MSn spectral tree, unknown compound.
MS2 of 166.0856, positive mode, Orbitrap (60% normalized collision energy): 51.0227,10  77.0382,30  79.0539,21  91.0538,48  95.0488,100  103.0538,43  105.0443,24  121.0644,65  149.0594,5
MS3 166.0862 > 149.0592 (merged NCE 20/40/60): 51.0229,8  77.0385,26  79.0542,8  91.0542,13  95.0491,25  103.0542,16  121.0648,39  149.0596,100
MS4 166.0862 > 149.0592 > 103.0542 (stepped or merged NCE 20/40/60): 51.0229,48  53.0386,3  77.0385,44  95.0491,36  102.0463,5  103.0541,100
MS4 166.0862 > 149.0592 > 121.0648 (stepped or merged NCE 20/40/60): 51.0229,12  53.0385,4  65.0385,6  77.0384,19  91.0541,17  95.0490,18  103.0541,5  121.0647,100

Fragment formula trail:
C9H12NO2+ -(H3N)-> C9H9O2+ -(CH2O2)-> C8H7+
C9H12NO2+ -(H3N)-> C9H9O2+ -(CO)-> C8H9O+
Question: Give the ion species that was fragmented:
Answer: [M+H]+
Question: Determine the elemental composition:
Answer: C9H11NO2
Question: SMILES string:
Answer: Cc1ccc(C(=O)O)cc1CN
Question: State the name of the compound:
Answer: 3-(aminomethyl)-4-methylbenzoic acid
